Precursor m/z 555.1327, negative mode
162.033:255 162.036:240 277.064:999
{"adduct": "[2M-H]-", "formula": "C13H11FN2O4", "rdbe": "9", "smiles": "O=C(O)CCNC(=O)c1cc(-c2ccc(F)cc2)on1", "name": "3-{[5-(4-fluorophenyl)-1,2-oxazol-3-yl]formamido}propanoic acid", "instrument": "Bruker timsTOF Pro 2", "collision_energy": "20 eV", "ccs": "217.5"}
